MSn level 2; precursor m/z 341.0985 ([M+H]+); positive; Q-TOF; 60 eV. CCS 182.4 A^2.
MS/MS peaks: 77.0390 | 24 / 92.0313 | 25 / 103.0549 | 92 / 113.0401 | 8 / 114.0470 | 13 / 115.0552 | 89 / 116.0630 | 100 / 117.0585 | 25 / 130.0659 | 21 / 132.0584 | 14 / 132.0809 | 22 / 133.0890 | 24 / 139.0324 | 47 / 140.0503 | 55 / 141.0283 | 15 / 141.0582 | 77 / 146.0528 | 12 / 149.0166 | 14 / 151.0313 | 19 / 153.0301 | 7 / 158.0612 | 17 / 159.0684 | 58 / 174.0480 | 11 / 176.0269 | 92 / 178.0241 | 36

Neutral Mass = 340.0902
Precursor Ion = C15H16ClF2N4O+
Fragments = 158.0612 C10H8NO+, 151.0313 C9H8Cl+, 146.0528 C5H6F2N3+, 132.0809 C9H10N+, 77.0390 C6H5+
Diagnostic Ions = 77.0390 = phenyl
Formula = C15H15ClF2N4O
Rdbe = 9
Groups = urea; benzene ring; pyrazole; aryl chloride
Smiles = C1Cc2cc(Cl)ccc2CN1C(=O)Nc1cnn(CC(F)F)c1
